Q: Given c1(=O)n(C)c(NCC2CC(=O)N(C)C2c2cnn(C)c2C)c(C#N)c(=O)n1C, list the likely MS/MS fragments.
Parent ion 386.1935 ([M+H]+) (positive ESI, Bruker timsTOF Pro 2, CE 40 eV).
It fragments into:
82.066:7 97.077:14 98.061:10 109.076:13 110.061:100 118.065:11 133.077:5 135.093:41 147.092:51 149.108:47 163.088:13 175.087:90 178.134:9 193.073:23 194.130:13 206.130:76 221.104:48 232.072:16 249.099:36 259.083:11
